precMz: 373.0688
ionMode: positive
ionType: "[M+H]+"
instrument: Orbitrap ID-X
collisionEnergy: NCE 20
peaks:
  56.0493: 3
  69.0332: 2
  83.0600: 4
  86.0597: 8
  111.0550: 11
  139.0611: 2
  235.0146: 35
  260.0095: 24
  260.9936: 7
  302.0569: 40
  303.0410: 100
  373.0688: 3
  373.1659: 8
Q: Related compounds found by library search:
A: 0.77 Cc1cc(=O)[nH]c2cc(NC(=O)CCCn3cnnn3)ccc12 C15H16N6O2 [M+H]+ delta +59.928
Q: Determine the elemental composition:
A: C13H11F3N6O2S
Q: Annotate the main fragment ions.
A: 303.0410 C12H10F3N2O2S+, 260.9936 C9H4F3N2O2S+, 235.0146 C8H6F3N2OS+, 86.0597 C4H8NO+, 56.0493 C3H6N+
Q: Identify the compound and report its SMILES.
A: O=C(CCCn1cnnn1)Nc1nc2ccc(OC(F)(F)F)cc2s1
